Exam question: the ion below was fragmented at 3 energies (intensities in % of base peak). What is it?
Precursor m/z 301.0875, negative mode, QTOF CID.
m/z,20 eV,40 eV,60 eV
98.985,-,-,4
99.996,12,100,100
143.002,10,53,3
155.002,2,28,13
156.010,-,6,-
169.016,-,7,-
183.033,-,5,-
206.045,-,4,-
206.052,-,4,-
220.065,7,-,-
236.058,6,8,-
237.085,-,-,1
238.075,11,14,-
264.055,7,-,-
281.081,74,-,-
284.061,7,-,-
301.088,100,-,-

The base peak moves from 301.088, C12H15ClFN4O2-, at the lowest energy to 99.996, C4H3ClN-, at the highest.
adduct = [M-H]-
fragments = 281.081 C12H14ClN4O2-; 143.002 C5H4ClN2O-; 99.996 C4H3ClN-
formula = C12H16ClFN4O2
smiles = NC(=O)CN1CC(F)CC1CNC(=O)c1cc(Cl)c[nH]1
